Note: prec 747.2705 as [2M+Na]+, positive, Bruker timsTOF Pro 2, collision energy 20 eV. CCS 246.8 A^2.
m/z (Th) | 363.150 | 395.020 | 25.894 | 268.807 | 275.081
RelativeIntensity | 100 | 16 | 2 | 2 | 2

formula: C17H19FN4O4
